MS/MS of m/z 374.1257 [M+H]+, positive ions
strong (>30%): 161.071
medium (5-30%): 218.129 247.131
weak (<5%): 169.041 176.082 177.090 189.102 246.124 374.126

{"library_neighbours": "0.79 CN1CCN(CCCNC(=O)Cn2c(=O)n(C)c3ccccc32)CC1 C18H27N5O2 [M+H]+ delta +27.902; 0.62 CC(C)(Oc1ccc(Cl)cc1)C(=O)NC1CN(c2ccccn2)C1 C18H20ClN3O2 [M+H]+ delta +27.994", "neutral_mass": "373.1193", "formula": "C19H20ClN3O3", "precursor_ion": "C19H21ClN3O3+", "fragments": "218.129 C12H16N3O+, 176.082 C9H10N3O+, 161.071 C9H9N2O+", "rdbe": "11", "smiles": "c1ccoc1-c1cc(CNC(=O)C(C)(C)Oc2ccc(Cl)cc2)nn1C", "instrument": "Orbitrap ID-X", "collision_energy": "NCE 30%"}
